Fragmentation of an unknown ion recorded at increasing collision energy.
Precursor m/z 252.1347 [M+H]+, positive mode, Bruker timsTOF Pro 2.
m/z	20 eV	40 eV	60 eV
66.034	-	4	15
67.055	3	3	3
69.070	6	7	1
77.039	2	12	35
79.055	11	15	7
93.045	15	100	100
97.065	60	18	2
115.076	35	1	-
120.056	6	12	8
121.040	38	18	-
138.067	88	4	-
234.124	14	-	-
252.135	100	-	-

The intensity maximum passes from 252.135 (C12H18N3O3+) at low energy to 93.045 (C5H5N2+) at high energy.
1. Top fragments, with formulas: 234.124 C12H16N3O2+; 138.067 C6H8N3O+; 121.040 C6H5N2O+; 120.056 C6H6N3+; 115.076 C6H11O2+; 97.065 C6H9O+; 93.045 C5H5N2+; 79.055 C6H7+
2. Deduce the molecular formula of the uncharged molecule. C12H17N3O3
3. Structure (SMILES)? Cc1nccnc1C(=O)NC1(CCO)CCOC1
4. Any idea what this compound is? N-[3-(2-hydroxyethyl)oxolan-3-yl]-3-methylpyrazine-2-carboxamide
